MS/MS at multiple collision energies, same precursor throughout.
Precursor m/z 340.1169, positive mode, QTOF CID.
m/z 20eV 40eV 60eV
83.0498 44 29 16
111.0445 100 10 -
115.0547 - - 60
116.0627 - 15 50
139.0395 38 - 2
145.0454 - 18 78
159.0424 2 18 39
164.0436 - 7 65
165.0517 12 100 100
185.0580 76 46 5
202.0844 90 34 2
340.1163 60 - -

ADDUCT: [M+H]+
FRAGMENTS: 202.0844 C10H11F3N+, 185.0580 C10H8F3+, 164.0436 C10H6F2+, 159.0424 C8H6F3+, 145.0454 C10H6F+, 139.0395 C7H7O3+, 115.0547 C9H7+, 111.0445 C6H7O2+
FORMULA: C17H16F3NO3
SMILES: O=C(O)C12CC(C(=O)NC3CC3c3ccc(C(F)(F)F)cc3)(C1)C2
